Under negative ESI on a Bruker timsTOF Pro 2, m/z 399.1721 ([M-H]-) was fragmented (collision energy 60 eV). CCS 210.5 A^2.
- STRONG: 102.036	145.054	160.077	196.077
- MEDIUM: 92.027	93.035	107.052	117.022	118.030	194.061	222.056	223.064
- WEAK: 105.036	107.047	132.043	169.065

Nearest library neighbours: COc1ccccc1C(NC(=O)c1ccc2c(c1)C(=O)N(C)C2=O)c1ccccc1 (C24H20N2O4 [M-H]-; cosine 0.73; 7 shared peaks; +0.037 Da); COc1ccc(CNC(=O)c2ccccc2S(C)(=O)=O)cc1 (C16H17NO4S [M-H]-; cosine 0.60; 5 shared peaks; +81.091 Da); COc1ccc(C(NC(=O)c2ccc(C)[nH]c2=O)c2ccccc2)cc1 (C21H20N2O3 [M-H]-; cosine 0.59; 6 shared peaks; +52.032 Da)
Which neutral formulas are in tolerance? C25H24N2O3 (+1.7 ppm), C16H31Cl2FN4O2 (-3.6 ppm), C17H35Cl2N2O2P (-4.9 ppm), C20H24F4N2O2 (+5.0 ppm), C13H30FN6O3PS (-7.0 ppm); 105 CHNOPSFCl formulas within 10 ppm
Provide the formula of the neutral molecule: C25H24N2O3
Formula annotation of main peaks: 196.077 C13H10NO-, 160.077 C10H10NO-, 102.036 C7H4N-
Groups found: amide, lactam, methoxy, benzene ring
Which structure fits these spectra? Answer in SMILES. COc1cccc(C(NC(=O)c2ccc3c(c2)CCC(=O)N3C)c2ccccc2)c1
